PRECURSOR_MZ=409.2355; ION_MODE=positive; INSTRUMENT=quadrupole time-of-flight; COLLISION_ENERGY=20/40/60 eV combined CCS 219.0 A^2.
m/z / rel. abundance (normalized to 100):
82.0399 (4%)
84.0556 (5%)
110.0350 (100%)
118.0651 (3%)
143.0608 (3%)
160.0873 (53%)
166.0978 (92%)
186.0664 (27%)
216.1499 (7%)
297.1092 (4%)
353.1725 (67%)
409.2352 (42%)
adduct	[M+H]+
precursor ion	C22H29N6O2+
neutral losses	C4H8 (butene) to 353.1725
formula	C22H28N6O2
smiles	CC(C)Cn1nccc1NC(=O)C(=O)Nc1cc(-c2ccccc2)nn1C(C)(C)C
